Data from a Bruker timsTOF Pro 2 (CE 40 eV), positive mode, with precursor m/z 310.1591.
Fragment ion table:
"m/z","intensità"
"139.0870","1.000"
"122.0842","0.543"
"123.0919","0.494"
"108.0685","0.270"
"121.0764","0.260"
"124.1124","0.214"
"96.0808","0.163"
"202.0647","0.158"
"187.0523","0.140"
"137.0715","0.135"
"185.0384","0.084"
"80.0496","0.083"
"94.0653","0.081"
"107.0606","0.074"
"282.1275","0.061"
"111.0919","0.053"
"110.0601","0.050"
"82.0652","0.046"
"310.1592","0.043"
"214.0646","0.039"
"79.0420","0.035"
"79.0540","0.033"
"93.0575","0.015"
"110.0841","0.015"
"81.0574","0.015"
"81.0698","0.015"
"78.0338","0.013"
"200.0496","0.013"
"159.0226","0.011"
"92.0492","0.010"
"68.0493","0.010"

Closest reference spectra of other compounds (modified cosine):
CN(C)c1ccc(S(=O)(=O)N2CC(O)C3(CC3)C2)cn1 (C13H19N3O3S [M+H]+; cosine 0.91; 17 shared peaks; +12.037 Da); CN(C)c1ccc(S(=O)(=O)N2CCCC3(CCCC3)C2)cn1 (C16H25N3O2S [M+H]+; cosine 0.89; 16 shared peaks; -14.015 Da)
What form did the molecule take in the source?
[M+H]+
Uncharged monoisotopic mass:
309.1511
What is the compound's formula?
C15H23N3O2S
For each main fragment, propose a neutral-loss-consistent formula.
123.0919 C7H11N2+; 122.0842 C7H10N2+; 108.0685 C6H8N2+
Index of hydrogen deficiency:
6
Which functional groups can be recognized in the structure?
sulfonamide; pyridine; pyrrolidine
Give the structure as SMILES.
CN(C)c1ccc(S(=O)(=O)N2CCCC2C2CCC2)cn1
